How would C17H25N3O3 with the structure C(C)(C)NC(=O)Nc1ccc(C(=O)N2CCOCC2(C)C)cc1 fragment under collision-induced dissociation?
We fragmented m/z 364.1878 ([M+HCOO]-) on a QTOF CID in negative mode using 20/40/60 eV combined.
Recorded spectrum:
strong (>30%): 233.130 [C13H17N2O2-] 318.183 [C17H24N3O3-]
medium (5-30%): 92.050 [C6H6N-] 161.072 [C9H9N2O-]
weak (<5%): 131.060 [C8H7N2-]
